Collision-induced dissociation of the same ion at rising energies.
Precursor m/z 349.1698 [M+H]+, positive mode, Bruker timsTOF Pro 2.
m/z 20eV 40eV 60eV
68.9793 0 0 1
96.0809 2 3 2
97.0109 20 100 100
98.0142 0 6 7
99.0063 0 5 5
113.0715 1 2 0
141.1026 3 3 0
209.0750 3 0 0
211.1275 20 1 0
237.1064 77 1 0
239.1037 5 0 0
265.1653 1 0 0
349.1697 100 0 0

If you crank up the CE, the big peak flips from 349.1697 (C17H25N4O2S+) to 97.0109 (C5H5S+).
Note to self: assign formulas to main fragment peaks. 237.1064 C12H17N2OS+; 211.1275 C11H19N2S+; 97.0109 C5H5S+. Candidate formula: C17H24N4O2S. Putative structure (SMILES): Cc1cc(CNC(=O)NCC2CCCN(Cc3cccs3)C2)no1. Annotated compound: 3-[(5-methyl-1,2-oxazol-3-yl)methyl]-1-({1-[(thiophen-2-yl)methyl]piperidin-3-yl}methyl)urea.
